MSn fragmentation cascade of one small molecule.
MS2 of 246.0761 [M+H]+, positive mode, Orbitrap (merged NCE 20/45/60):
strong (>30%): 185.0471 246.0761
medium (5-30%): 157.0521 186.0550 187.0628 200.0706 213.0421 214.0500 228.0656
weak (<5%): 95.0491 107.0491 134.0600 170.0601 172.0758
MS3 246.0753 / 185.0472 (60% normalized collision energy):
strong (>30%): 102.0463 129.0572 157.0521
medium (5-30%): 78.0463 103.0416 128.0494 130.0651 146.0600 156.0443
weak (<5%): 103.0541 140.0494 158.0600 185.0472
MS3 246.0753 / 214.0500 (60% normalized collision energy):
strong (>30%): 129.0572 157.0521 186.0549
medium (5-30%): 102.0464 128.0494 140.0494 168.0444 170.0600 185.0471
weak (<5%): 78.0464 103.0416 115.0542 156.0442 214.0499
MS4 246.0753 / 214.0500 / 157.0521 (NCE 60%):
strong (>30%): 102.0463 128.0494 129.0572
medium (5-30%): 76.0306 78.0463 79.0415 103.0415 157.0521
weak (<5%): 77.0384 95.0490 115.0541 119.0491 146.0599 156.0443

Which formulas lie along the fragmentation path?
C13H12NO4+, minus C2H5O2 gives C11H7NO2+
C13H12NO4+, minus CH4O gives C12H8NO3+, minus C2HO2 gives C10H7NO+
1. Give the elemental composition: C13H11NO4
2. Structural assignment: COc1ccccc1-n1cc(C(=O)O)ccc1=O
